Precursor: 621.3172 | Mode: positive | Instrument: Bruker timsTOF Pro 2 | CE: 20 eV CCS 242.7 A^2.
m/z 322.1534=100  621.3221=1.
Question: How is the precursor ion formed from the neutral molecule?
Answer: [2M+Na]+
Question: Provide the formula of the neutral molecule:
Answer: C17H21N3O2
Question: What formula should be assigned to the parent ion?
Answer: C34H42N6NaO4+
Question: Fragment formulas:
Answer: 322.1534 C17H21N3NaO2+
